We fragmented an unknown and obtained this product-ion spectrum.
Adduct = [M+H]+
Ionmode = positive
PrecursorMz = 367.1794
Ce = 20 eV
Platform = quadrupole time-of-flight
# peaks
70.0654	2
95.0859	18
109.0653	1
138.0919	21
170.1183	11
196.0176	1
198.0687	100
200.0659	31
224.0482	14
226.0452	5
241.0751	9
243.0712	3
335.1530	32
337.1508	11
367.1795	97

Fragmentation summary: 335.1530 C18H24ClN2O2+, 198.0687 C10H13ClNO+, 138.0919 C8H12NO+. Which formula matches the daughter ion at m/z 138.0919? C8H12NO+. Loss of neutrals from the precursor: CH4O (methanol) to 335.1530. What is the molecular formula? C19H27ClN2O3. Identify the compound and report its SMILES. COCCC1(CNC(=O)N2CCC(Oc3ccccc3Cl)C2)CCC1. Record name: 3-(2-chlorophenoxy)-N-{[1-(2-methoxyethyl)cyclobutyl]methyl}pyrrolidine-1-carboxamide.
